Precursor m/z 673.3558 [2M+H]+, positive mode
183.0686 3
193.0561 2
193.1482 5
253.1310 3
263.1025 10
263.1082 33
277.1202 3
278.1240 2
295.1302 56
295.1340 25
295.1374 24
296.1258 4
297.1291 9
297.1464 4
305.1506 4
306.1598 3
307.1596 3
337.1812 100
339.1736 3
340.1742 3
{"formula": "C15H24N6OS", "smiles": "COCCc1nsc(N2CCC(c3nncn3C(C)C)CC2)n1", "instrument": "Bruker timsTOF Pro 2", "collision_energy": "60 eV", "ccs": "244.9"}
